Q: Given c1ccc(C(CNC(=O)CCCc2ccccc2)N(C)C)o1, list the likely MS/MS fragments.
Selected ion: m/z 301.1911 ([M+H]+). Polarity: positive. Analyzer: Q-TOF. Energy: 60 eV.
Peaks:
65.039 (4), 67.042 (6), 67.055 (4), 80.050 (5), 82.066 (19), 83.050 (3), 91.055 (100), 105.071 (5), 110.061 (5), 117.071 (4), 127.055 (6), 128.063 (18), 129.071 (22)
